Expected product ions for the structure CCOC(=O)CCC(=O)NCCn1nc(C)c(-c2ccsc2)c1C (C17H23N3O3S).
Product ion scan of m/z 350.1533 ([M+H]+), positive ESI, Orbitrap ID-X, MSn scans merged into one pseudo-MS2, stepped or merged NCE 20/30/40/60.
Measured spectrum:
mz,intensity,formula
44.0495,33,C2H6N+
45.0335,15,C2H5O+
55.0178,32,C3H3O+
56.0494,14,C3H6N+
72.0443,15,C3H6NO+
98.0600,28,C5H8NO+
126.0548,100,C6H8NO2+
172.0969,86,C8H14NO3+
179.0637,32,C9H11N2S+
205.0794,27,C11H13N2S+
304.1116,26,C15H18N3O2S+
350.1535,66,C17H24N3O3S+
